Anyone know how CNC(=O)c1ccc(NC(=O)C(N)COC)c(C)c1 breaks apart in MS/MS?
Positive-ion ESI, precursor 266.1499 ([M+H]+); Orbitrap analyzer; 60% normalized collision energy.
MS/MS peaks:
strong (>30%): 44.049 [C2H6N+] 58.029 [C2H4NO+] 74.060 [C3H8NO+] 108.080 [C7H10N+] 134.060 [C8H8NO+]
medium (5-30%): 42.034 [C2H4N+] 45.033 [C2H5O+] 59.036 [C2H5NO+] 79.054 91.054 [C7H7+] 93.057 106.065 [C7H8N+]
weak (<5%): 117.057 [C8H7N+] 124.075 148.075 [C9H10NO+] 165.102 [C9H13N2O+]
